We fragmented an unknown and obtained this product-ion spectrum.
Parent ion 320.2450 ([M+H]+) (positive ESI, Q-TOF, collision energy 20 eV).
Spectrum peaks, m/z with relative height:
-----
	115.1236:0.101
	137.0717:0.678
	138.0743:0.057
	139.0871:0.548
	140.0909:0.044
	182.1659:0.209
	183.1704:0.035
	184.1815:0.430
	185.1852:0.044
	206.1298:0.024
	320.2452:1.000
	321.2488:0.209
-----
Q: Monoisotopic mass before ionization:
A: 319.2372
Q: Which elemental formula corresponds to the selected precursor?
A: C17H30N5O+
Q: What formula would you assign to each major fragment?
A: 184.1815 C10H22N3+, 139.0871 C7H11N2O+, 137.0717 C7H9N2O+
Q: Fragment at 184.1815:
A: C10H22N3+
Q: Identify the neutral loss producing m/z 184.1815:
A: C7H8N2O
Q: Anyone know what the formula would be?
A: C17H29N5O
Q: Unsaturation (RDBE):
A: 6
Q: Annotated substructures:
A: methoxy, tertiary amine, piperazine, pyrrolidine, pyrimidine
Q: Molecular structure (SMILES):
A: CCN1CCN(C2CCN(Cc3cnc(OC)nc3C)C2)CC1
